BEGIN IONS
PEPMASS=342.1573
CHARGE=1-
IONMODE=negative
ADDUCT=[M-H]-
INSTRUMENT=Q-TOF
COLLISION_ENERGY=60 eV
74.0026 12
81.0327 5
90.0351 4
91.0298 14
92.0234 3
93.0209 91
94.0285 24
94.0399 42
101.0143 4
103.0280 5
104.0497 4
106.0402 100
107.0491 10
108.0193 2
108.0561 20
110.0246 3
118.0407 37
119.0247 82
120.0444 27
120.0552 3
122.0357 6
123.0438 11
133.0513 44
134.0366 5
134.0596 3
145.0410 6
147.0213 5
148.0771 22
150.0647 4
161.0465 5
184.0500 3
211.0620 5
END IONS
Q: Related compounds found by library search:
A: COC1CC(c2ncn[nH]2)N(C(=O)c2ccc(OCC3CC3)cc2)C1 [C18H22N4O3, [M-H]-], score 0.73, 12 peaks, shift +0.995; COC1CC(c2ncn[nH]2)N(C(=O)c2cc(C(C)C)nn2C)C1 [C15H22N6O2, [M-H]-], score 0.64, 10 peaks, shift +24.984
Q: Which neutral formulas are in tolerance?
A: C17H21N5O3 (+0.4 ppm), C12H30ClN5S2 (+4.3 ppm), C10H26N5O6P (+7.3 ppm); 41 CHNOPSFCl formulas within 10 ppm
Q: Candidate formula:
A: C17H21N5O3
Q: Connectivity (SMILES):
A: COC1CC(c2ncn[nH]2)N(C(=O)c2ccnc(OC3CCC3)c2)C1
